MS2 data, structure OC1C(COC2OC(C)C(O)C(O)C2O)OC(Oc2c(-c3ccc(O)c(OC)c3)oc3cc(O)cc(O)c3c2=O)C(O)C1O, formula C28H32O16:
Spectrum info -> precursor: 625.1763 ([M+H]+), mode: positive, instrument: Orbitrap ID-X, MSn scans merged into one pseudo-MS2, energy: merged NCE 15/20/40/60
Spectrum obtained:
MAJOR (above 30% of base peak):
302.043 [C15H10O7+]; 317.066 [C16H13O7+]
MODERATE (5-30%):
85.028 [C4H5O2+]; 92.026 [C6H4O+]; 153.018 [C7H5O4+]; 217.050; 228.042; 229.050; 245.045; 274.047 [C14H10O6+]; 285.040 [C15H9O6+]; 479.118 [C22H23O12+]
